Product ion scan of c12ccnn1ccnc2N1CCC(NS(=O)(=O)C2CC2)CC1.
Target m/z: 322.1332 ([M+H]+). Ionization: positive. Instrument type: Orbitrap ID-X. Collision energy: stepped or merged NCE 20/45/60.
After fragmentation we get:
mz,intensity
55.054,2
67.054,3
120.055,5
146.071,4
147.066,97
173.082,13
201.113,29
322.133,100
